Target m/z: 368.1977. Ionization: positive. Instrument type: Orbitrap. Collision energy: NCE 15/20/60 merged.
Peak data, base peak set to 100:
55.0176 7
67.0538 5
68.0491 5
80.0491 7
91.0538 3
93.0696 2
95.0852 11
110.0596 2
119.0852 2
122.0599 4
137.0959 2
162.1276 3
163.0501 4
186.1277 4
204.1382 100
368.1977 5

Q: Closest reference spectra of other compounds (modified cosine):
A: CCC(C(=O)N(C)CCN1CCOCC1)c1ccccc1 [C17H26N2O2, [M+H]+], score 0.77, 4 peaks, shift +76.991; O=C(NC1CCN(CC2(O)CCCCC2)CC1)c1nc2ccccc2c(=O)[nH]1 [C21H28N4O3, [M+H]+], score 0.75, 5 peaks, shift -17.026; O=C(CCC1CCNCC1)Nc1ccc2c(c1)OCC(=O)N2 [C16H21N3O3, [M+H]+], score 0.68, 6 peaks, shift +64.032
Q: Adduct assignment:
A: [M+H]+
Q: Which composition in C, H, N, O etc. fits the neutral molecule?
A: C21H25N3O3
Q: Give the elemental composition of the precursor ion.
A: C21H26N3O3+
Q: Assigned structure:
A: O=C(CC1(Cn2cccc2)CCCCC1)Nc1ccc2c(c1)OCC(=O)N2
